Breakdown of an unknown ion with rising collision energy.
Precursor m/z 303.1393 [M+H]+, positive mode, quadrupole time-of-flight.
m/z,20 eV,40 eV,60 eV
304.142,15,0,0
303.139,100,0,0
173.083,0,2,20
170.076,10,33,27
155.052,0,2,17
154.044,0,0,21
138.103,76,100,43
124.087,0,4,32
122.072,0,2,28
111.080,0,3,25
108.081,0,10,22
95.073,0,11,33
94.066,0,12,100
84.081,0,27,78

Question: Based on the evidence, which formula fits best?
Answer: C14H18N6S
Question: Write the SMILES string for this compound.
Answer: C(Sc1nnc(C)c(C)c1C#N)c1nnc(C(C)C)n1C
